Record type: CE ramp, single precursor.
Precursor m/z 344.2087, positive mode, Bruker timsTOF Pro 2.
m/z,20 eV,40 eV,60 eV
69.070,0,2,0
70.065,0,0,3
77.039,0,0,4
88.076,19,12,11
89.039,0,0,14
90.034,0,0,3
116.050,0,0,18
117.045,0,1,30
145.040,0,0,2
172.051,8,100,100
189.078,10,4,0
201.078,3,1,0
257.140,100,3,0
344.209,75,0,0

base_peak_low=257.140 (C14H17N4O+); base_peak_high=172.051 (C9H6N3O+)
Question: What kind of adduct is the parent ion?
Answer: [M+H]+
Question: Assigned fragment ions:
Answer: 257.140 C14H17N4O+, 189.078 C9H9N4O+, 172.051 C9H6N3O+, 88.076 C4H10NO+
Question: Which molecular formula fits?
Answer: C18H25N5O2
Question: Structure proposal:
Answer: c1(C(=O)NCC(C)(CC)N2CCOCC2)cnn(-c2ccccc2)n1
Question: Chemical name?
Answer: N-[2-methyl-2-(morpholin-4-yl)butyl]-2-phenyl-2H-1,2,3-triazole-4-carboxamide
